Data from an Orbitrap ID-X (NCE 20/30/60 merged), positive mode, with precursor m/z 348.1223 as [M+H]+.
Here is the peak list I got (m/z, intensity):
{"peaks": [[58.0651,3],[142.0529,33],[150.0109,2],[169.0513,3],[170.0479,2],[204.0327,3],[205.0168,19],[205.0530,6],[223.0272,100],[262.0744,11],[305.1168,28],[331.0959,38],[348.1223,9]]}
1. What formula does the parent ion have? C16H19ClN5O2+
2. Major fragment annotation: 331.0959 C16H16ClN4O2+; 305.1168 C15H18ClN4O+; 142.0529 C9H6N2+
3. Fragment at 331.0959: C16H16ClN4O2+
4. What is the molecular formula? C16H18ClN5O2
5. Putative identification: 4-[1-(4-chlorophenyl)-1H-pyrazole-3-carbonyl]-1,4-diazepane-1-carboxamide
6. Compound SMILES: NC(=O)N1CCCN(C(=O)c2ccn(-c3ccc(Cl)cc3)n2)CC1
